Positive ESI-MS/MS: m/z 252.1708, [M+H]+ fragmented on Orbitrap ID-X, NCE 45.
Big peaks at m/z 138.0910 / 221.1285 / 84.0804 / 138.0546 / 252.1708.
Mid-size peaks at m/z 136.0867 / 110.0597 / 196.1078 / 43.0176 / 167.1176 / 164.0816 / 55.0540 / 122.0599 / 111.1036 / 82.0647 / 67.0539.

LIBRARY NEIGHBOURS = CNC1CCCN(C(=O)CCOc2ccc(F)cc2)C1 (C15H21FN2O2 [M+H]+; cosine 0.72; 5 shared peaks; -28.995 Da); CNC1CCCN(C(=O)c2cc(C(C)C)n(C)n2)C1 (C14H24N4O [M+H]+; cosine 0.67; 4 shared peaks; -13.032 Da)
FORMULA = C13H21N3O2
PRECURSOR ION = C13H22N3O2+
FRAGMENTS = 221.1285 C12H17N2O2+, 196.1078 C9H14N3O2+, 167.1176 C9H15N2O+, 138.0910 C8H12NO+, 138.0546 C7H8NO2+, 110.0597 C6H8NO+, 84.0804 C5H10N+, 43.0176 C2H3O+
SMILES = CNCC1CCCN1C(=O)CCc1cc(C)on1
